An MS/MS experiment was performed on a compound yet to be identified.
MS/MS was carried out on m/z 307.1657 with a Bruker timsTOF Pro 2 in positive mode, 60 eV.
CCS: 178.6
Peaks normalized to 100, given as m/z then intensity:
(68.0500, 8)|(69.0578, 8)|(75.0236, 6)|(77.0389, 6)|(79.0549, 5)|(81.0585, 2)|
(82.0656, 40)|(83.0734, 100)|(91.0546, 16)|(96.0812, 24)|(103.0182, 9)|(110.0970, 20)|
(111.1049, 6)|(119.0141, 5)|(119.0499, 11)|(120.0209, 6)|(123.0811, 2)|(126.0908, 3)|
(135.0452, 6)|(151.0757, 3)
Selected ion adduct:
[M+H]+
What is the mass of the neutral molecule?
306.1580
Fragment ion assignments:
119.0499 C8H7O+, 110.0970 C7H12N+, 103.0182 C7H3O+, 96.0812 C6H10N+, 91.0546 C7H7+, 83.0734 C5H9N+, 82.0656 C5H8N+, 69.0578 C4H7N+
Diagnostic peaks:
77.0389 = phenyl
Provide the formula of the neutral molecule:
C16H22N2O4
Anyone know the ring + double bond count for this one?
7
Give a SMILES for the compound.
COC(=O)c1ccc(OCCN2CCCCC2C(N)=O)cc1
